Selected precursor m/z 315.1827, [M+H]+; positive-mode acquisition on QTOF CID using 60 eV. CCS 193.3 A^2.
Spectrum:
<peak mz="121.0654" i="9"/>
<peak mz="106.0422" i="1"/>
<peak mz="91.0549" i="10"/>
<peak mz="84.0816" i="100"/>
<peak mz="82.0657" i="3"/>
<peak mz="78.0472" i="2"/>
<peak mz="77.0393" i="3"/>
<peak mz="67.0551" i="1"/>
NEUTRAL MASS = 314.1743
FORMULA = C17H22N4O2
GROUPS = amide; methoxy; secondary amine; benzene ring; piperidine; pyrazole
SMILES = COc1cccc(CNC(=O)c2cnn(C3CCCNC3)c2)c1
